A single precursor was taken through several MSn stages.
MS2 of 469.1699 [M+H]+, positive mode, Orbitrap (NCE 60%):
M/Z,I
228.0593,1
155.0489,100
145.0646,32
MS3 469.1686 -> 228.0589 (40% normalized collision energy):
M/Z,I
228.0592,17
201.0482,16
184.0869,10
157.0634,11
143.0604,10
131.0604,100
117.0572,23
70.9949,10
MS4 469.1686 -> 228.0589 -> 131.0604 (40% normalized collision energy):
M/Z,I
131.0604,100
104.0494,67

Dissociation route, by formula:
C27H25N4O2S+ -(C15H15NO2)-> C12H10N3S+
Q: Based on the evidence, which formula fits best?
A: C27H24N4O2S
Q: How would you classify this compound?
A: Benzenoids > Naphthalenes > Naphthalenecarboxylic acids and derivatives
Q: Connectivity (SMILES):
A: O=C(Nc1ccccc1-c1cn2c(CN3CCC(O)C3)csc2n1)c1ccc2ccccc2c1
